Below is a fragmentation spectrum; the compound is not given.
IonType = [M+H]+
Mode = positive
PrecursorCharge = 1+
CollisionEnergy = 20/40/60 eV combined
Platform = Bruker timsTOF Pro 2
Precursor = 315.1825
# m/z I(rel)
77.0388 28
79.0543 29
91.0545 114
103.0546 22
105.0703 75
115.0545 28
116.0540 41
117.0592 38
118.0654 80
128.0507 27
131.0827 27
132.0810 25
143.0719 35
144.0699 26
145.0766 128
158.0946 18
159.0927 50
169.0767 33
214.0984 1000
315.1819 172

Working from [M+H]+: M = 315.1825 - 1.0073 = 314.1752 Da.
10 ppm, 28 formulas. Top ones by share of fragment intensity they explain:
C15H27N2O3P -2.2 ppm, 83%
C17H22N4O2 +3.0 ppm, 93%
C10H19FN10O +7.9 ppm, 93%
Equal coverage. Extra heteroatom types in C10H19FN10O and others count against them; C17H22N4O2 stands (+3.0 ppm, RDBE 9).
Peak-by-peak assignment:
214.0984 C12H12N3O+, loss of C5H11NO
169.0767 C11H9N2+, loss of C6H14N2O2
105.0703 C8H9+, loss of C9H14N4O2
91.0545 C7H7+, loss of C10H16N4O2
Best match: 4-[2-(2,4-dimethylphenyl)-5-methyl-2H-1,2,3-triazole-4-carbonyl]-3-methylmorpholine (C17H22N4O2), SMILES Cc1ccc(-n2nc(C)c(C(=O)N3CCOCC3C)n2)c(C)c1
